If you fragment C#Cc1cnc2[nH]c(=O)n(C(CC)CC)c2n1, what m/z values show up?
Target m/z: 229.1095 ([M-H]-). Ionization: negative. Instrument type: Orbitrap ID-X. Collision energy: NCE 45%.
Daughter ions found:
+++ [above 30% of base peak]: 159.0307 [C7H3N4O-]
++ [5-30%]: 108.0199, 158.0229 [C7H2N4O-], 171.0308 [C8H3N4O-], 185.0464 [C9H5N4O-], 229.1086 [C12H13N4O-]
+ [below 5%]: 89.0141, 115.0171, 116.0250, 130.0281 [C6H2N4-]
